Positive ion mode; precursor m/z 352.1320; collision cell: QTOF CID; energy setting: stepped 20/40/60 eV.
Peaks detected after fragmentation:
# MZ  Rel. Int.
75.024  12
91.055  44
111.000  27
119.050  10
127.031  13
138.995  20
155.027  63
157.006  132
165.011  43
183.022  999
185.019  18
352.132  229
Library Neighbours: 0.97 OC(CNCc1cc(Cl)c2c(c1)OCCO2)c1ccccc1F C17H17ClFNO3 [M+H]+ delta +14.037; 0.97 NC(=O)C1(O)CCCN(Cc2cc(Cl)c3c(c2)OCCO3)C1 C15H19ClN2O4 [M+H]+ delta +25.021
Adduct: [M+H]+
Formula: C18H22ClNO4
Precursor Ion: C18H23ClNO4+
Smiles: O=C(O)C1CC2CCCCC2N1Cc1cc(Cl)c2c(c1)OCCO2
Name: 1-[(8-chloro-2,3-dihydro-1,4-benzodioxin-6-yl)methyl]-octahydro-1H-indole-2-carboxylic acid
